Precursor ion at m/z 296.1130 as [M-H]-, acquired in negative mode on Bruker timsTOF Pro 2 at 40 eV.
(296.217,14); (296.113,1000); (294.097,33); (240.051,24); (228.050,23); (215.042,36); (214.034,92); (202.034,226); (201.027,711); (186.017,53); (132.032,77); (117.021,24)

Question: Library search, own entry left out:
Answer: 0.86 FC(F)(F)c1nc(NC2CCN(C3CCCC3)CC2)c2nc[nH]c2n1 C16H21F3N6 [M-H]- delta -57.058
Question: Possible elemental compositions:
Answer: C13H14F3N5 (+0.5 ppm), C12H21F2NO3S (-2.5 ppm), C15H15N5O2 (-7.7 ppm); 24 CHNOPSFCl formulas within 10 ppm
Question: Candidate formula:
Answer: C13H14F3N5
Question: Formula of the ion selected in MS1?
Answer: C13H13F3N5-
Question: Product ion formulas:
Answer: 214.034 C7H3F3N5-, 202.034 C6H3F3N5-, 132.032 C5H2N5-
Question: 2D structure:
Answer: c12nc(C(F)(F)F)nc(N3CCC4CCCC43)c1nc[nH]2
Question: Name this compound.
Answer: 6-{octahydrocyclopenta[b]pyrrol-1-yl}-2-(trifluoromethyl)-9H-purine
